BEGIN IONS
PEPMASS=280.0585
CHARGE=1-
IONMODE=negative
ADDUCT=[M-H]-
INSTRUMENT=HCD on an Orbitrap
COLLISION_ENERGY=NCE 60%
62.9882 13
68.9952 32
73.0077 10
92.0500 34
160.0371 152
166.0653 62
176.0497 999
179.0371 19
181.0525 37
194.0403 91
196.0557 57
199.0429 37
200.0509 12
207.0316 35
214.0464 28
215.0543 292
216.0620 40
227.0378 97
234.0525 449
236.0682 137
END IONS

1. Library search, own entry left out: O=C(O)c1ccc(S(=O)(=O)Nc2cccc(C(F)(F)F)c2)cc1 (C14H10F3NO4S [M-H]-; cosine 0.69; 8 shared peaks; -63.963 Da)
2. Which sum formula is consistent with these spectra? C14H10F3NO2
3. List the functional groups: carboxylic acid, aniline nitrogen, benzene ring, trifluoromethyl
4. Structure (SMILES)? O=C(O)c1ccccc1Nc1cccc(C(F)(F)F)c1
5. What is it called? flufenamic acid
